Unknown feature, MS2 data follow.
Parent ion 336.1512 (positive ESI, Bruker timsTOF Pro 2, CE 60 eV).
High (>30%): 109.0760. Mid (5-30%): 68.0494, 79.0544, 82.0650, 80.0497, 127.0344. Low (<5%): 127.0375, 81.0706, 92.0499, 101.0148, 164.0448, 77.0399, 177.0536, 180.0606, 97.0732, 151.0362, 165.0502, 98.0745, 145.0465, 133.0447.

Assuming [M+H]+, what neutral mass results? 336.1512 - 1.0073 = 335.1439 Da.
Within 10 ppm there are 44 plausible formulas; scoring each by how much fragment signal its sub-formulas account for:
C17H19F2N3O2 -1.8 ppm, 99%
C10H16F3N9O +2.8 ppm, 99%
C12H17N9O3 -4.5 ppm, 98%
Coverage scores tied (C17H19F2N3O2, C10H16F3N9O); formula set to C17H19F2N3O2 (-1.8 ppm, RDBE 9).
The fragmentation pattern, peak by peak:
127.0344 C7H5F2+, loss of C10H15N3O2
109.0760 C6H9N2+, loss of C11H11F2NO2
92.0499 C6H6N+, loss of C11H14F2N2O2
82.0650 C5H8N+, loss of C12H12F2N2O2
80.0497 C5H6N+, loss of C12H14F2N2O2
68.0494 C4H6N+, loss of C13H14F2N2O2
Substructures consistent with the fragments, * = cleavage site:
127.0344 *C(*)c1ccc(F)c(F)c1
109.0760 *Cn1nc(C)cc1C
Match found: C17H19F2N3O2 / Cc1cc(C)n(CC(=O)N2CC(O)CC2c2ccc(F)c(F)c2)n1
